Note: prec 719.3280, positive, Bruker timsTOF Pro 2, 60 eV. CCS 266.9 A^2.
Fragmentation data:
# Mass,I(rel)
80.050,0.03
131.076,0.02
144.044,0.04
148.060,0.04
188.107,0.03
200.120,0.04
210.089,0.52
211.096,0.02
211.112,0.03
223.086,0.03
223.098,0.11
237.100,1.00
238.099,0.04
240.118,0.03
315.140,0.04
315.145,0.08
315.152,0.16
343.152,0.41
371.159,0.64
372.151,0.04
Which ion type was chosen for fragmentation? [2M+Na]+. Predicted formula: C19H20N6O. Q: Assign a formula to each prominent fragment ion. 371.159 C19H20N6NaO+, 210.089 C12H13NNaO+, 144.044 C9H6NO+. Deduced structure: c1cc(Cn2nnc(C3(NC(=O)c4ccccc4)CCCC3)n2)ccn1.
